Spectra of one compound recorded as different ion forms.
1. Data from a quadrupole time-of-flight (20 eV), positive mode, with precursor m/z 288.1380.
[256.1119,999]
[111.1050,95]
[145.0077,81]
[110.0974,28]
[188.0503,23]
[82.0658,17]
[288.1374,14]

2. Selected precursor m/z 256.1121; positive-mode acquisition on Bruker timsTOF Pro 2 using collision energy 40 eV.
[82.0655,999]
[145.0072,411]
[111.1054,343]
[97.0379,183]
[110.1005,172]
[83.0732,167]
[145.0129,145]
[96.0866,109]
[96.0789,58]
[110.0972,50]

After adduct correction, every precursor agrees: 287.1307 from 288.1380 as [M+H]+; 287.1310 from 256.1121 as [M+H-CH3OH]+.
Which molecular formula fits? C12H21N3O3S
Which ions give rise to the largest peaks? from the [M+H]+ precursor, 256.1119 C11H18N3O2S+, 145.0077 C4H5N2O2S+, 111.1050 C7H13N+
Deduced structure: COCC1CCCN(S(=O)(=O)c2cnn(C)c2)CC1
